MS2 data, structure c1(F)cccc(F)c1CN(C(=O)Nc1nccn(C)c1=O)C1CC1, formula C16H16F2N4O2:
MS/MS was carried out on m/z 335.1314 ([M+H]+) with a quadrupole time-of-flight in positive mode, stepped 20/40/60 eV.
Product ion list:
101.020[25] 109.040[44] 127.036[1000] 152.046[325] 184.094[222] 335.133[88]
